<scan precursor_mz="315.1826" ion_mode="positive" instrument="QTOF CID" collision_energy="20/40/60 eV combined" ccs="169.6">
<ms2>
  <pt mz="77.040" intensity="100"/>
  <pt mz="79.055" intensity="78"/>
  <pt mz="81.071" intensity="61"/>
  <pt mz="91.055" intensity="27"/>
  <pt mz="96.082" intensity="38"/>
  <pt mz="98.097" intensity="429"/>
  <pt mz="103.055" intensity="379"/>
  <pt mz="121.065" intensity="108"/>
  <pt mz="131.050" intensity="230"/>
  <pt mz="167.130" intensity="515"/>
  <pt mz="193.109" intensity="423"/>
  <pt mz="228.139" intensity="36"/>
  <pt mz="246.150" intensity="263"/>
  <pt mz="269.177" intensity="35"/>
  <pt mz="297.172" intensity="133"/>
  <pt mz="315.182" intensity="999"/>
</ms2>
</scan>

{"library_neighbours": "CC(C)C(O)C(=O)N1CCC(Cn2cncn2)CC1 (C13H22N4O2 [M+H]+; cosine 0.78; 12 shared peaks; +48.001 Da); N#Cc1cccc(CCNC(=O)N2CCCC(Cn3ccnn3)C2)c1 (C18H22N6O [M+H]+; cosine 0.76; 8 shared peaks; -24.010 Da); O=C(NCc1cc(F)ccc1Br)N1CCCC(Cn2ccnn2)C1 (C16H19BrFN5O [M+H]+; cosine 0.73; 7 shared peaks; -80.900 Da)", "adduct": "[M+H]+", "candidate_formulas": "C9H24ClFN8O (+2.4 ppm), C8H24FN8O2P (+3.0 ppm), C17H22N4O2 (+3.3 ppm), C12H22F4N4O (+7.5 ppm), C16H26O6 (+7.6 ppm); 27 CHNOPSFCl formulas within 10 ppm", "formula": "C17H22N4O2", "fragments": "193.109 C9H13N4O+; 167.130 C8H15N4+; 98.097 C6H12N+", "diagnostic_ions": "77.040 = phenyl", "smiles": "O=C(C(O)Cc1ccccc1)N1CCCC(Cn2cncn2)C1"}
